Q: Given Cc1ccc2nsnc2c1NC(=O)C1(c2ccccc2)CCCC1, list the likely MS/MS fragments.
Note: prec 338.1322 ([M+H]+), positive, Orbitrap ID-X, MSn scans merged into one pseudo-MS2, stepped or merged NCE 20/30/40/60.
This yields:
tall [>30%]: 91.0541 [C7H7+]; 145.1010 [C11H13+]
medium [5-30%]: 65.0385 [C5H5+]; 67.0541 [C5H7+]
short [<5%]: 112.1118; 115.0541 [C9H7+]; 320.1220 [C19H18N3S+]; 338.1324 [C19H20N3OS+]
